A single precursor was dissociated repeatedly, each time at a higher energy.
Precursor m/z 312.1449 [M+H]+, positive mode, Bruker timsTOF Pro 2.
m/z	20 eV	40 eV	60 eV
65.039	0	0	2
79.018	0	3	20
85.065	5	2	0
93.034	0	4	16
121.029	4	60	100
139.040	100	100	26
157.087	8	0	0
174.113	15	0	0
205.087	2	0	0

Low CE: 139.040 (C7H7O3+) most intense. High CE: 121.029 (C7H5O2+) most intense.
Exercise: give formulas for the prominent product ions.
174.113 C8H16NO3+; 139.040 C7H7O3+; 121.029 C7H5O2+; 93.034 C6H5O+; 79.018 C5H3O+
Write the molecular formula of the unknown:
C15H21NO6
Q: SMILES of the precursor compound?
Cc1oc(CNC(=O)CCOCC2CCCO2)cc1C(=O)O
